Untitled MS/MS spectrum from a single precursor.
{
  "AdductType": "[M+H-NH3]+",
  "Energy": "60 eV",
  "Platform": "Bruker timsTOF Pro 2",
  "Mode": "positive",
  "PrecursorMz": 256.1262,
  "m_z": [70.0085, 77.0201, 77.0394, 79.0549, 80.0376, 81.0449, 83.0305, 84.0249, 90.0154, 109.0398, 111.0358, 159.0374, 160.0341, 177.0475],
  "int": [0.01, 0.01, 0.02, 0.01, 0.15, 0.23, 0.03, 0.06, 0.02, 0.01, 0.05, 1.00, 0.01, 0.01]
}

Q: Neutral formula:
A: C12H18F2N4O
Q: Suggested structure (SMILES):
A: Cn1nc(C(=O)NC(C)(CN)C2CC2)cc1C(F)F
Q: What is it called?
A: N-(1-amino-2-cyclopropylpropan-2-yl)-5-(difluoromethyl)-1-methyl-1H-pyrazole-3-carboxamide
